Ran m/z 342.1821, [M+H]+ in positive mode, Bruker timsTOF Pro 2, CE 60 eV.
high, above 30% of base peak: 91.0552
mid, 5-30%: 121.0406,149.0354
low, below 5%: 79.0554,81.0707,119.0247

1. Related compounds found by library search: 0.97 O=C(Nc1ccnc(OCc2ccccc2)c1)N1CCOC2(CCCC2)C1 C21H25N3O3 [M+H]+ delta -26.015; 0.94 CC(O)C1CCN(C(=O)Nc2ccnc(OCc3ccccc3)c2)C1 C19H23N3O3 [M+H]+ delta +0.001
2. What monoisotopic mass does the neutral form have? 341.1739
3. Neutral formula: C19H23N3O3
4. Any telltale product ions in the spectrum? 91.0552 = benzyl/tropylium
5. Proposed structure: CC1CN(C(=O)Nc2ccnc(OCc3ccccc3)c2)CC1CO
6. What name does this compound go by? (3S,4S)-N-[2-(benzyloxy)pyridin-4-yl]-3-(hydroxymethyl)-4-methylpyrrolidine-1-carboxamide
